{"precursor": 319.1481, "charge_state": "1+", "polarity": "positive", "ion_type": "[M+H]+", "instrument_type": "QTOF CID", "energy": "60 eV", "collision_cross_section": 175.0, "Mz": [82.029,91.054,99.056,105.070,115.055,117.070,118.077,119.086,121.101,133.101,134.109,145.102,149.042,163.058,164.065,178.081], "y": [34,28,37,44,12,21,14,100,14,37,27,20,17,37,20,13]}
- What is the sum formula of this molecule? C17H22N2O2S
- Structure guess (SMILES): Cc1cc(NC(=O)C(C)Sc2c(C)c(C)cc(C)c2C)on1
